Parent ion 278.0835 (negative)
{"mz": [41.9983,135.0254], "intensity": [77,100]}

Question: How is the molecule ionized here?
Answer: [M-H]-
Question: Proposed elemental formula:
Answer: C14H14FNO4
Question: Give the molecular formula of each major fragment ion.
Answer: 135.0254 C8H4FO-, 41.9983 CNO-
Question: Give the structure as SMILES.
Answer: O=C(NC1(CO)CCOC1)c1cc(F)cc2ccoc12
Question: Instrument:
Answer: Orbitrap ID-X
Question: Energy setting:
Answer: 60% (normalized)
